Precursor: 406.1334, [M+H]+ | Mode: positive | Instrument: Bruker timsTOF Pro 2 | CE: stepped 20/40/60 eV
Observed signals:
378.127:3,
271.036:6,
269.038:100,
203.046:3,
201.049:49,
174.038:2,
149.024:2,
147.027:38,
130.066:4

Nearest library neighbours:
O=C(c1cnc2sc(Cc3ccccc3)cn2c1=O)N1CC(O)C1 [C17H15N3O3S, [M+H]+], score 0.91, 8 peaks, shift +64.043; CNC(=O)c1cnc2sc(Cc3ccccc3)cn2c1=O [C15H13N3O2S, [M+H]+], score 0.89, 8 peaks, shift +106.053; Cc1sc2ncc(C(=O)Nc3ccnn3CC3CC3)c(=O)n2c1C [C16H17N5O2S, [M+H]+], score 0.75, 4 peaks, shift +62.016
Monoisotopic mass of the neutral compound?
405.1259
Candidate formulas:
C21H19N5O2S (+0.4 ppm), C19H24N3O3PS (-3.6 ppm), C17H19N5O7 (-5.7 ppm); 153 CHNOPSFCl formulas within 10 ppm
Write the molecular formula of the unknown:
C21H19N5O2S
In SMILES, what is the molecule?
C#CCCC1(CCNC(=O)c2cnc3sc(Cc4ccccc4)cn3c2=O)N=N1
Identify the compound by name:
2-benzyl-N-{2-[3-(but-3-yn-1-yl)-3H-diazirin-3-yl]ethyl}-5-oxo-5H-[1,3]thiazolo[3,2-a]pyrimidine-6-carboxamide
